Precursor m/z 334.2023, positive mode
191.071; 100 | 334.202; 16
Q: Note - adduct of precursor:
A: [M+H]+
Q: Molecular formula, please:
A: C19H27NO4
Q: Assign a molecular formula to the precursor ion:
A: C19H28NO4+
Q: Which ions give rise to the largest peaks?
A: 191.071 C11H11O3+
Q: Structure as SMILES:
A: C=CCOc1ccc(C(=O)N2CCCC(COC)CC2)cc1OC
Q: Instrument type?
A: Bruker timsTOF Pro 2
Q: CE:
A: 20 eV
Q: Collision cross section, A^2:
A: 185.4
